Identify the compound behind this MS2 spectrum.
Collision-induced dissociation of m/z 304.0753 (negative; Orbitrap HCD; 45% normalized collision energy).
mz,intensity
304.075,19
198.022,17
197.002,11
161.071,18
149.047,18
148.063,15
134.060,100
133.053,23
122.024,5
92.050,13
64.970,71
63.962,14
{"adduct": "[M-H]-", "formula": "C14H15N3O3S", "smiles": "CC(=O)Nc1ccc(S(=O)(=O)NCc2cccnc2)cc1"}
